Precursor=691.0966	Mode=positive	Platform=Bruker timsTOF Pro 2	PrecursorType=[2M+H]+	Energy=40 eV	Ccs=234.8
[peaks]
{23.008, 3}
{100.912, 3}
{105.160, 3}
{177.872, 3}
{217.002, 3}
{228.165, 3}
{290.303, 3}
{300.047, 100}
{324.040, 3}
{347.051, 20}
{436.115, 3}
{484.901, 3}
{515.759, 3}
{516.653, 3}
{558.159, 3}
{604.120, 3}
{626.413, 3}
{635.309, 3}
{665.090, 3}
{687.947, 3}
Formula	C14H16ClNO5S
Precursor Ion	C28H33Cl2N2O10S2+
